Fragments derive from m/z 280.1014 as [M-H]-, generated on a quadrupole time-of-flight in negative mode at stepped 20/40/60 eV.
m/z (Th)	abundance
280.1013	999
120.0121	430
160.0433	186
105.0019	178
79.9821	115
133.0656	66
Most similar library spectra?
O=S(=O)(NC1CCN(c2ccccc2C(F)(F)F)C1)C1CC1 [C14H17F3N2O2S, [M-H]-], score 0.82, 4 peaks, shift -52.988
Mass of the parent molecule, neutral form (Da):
281.1086
Determine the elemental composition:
C14H19NO3S
double_bond_equivalents:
6
Elucidated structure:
CC(NS(=O)(=O)C1CC1)C1Oc2ccccc2C1C
